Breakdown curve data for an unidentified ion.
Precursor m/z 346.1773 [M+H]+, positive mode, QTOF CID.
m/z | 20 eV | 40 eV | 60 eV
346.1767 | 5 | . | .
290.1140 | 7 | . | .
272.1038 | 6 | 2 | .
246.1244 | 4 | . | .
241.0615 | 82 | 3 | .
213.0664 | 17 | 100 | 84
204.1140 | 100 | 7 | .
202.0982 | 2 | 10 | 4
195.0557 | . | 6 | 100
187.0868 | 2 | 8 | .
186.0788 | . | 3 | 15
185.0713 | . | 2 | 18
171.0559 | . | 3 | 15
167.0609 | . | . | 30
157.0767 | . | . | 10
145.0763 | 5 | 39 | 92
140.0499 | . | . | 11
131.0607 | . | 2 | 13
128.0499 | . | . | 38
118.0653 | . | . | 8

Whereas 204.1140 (C11H14N3O+) is the most intense fragment under gentle conditions, 195.0557 (C12H7N2O+) prevails under harsh ones.
What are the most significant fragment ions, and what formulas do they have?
241.0615 C13H9N2O3+, 213.0664 C12H9N2O2+, 204.1140 C11H14N3O+, 195.0557 C12H7N2O+, 186.0788 C11H10N2O+, 185.0713 C11H9N2O+, 171.0559 C10H7N2O+, 167.0609 C11H7N2+
Based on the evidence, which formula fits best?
C18H23N3O4
Structural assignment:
c1(NC(=O)C(C(=O)O)C(C)(C)C)ccc2ccn(CC(=O)NC)c2c1
